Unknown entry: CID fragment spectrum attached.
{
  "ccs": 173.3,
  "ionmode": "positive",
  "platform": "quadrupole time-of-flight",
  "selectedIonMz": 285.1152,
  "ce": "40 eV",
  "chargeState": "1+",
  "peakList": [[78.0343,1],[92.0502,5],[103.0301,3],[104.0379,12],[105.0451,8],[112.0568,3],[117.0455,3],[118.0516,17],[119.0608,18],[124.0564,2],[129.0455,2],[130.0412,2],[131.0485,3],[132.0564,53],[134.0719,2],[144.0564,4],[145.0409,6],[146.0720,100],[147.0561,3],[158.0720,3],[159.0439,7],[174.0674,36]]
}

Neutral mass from [M+H]+: 285.1152 - 1.0073 = 284.1079 Da.
Accurate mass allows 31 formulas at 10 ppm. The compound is C15H13FN4O (+2.1 ppm, 11 rings plus double bonds).
How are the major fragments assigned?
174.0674 C9H8N3O+, loss of C6H6FN
159.0439 C8H5N3O+, loss of C7H9FN
145.0409 C8H5N2O+, loss of C7H9FN2
119.0608 C7H7N2+, loss of C8H7FN2O
118.0516 C7H6N2+, loss of C8H8FN2O
105.0451 C6H5N2+, loss of C9H9FN2O
Fragment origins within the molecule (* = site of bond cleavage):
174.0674 *C(=O)CN(C)c1ccc(C#N)nc1
159.0439 *C(=O)CN(*)c1ccc(C#N)nc1
145.0409 *C(=O)CN(C)c1ccc(*)nc1
119.0608 *CN(C)c1ccc(*)nc1
Confirmed: CN(CC(=O)Nc1cccc(F)c1)c1ccc(C#N)nc1 (C15H13FN4O).
